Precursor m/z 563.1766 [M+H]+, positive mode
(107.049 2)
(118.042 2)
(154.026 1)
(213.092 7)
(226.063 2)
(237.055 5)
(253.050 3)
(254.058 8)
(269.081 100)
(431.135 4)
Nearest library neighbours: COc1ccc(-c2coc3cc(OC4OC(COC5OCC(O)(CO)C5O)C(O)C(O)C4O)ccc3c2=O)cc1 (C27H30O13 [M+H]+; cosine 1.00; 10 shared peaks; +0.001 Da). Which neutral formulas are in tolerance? C21H27Cl2F3N10O (-0.9 ppm), C27H30O13 (+1.2 ppm), C40H22N2O2 (+2.1 ppm), C17H36FO17P (+3.4 ppm); 348 CHNOPSFCl formulas within 5 ppm. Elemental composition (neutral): C27H30O13. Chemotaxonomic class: Isoflavonoid O-glycosides. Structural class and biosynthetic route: Shikimates and Phenylpropanoids > Isoflavonoids. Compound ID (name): Glycyroside. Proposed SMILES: COc1ccc(-c2coc3cc(OC4OC(CO)C(O)C(O)C4OC4OCC(O)(CO)C4O)ccc3c2=O)cc1. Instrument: Orbitrap ID-X. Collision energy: stepped or merged NCE 15/20/30/60.
